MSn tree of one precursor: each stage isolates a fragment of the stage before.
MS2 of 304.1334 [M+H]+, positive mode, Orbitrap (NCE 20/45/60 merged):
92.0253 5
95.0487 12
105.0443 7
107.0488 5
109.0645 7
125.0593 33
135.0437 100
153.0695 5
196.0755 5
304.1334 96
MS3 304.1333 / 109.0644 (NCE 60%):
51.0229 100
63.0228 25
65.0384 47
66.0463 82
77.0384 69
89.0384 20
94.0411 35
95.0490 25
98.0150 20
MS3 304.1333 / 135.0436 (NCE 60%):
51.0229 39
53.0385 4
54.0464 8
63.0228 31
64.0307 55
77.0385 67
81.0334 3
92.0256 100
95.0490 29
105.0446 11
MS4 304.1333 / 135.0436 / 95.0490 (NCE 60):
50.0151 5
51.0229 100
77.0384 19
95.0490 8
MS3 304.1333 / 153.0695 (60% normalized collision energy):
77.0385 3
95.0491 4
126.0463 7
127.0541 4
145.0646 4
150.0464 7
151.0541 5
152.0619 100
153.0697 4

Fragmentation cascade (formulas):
C20H18NO2+, minus C13H9NO gives C7H9O+
C20H18NO2+, minus C12H11N gives C8H7O2+, minus C2O gives C6H7O+
C20H18NO2+, minus C8H9NO2 gives C12H9+
formula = C20H17NO2
smiles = COc1cccc(C(=O)Nc2cccc(-c3ccccc3)c2)c1
